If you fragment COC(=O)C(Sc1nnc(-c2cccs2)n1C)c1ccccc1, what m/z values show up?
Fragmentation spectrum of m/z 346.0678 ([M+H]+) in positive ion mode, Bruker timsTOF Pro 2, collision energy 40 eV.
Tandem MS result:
77.0390:8[C6H5+] 91.0548:11[C7H7+] 93.0707:3[C7H9+] 104.0503:3 121.0657:100[C8H9O+] 124.0223:5 149.0607:8[C9H9O2+] 197.0082:10
Ion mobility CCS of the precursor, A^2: 172.3
